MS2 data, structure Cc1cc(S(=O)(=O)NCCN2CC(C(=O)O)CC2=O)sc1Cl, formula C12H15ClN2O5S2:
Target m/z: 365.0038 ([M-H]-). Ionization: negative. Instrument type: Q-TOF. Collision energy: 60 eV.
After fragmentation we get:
- M (5 to 30%): 97.0098, 110.0243 [C5H4NO2-], 125.0169, 252.9868 [C7H10ClN2O2S2-]
- S (over 30%): 77.9648 [NO2S-], 130.9725 [C5H4ClS-], 173.9693 [C5H4NO2S2-], 209.9457 [C5H5ClNO2S2-]
CCS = 184.2
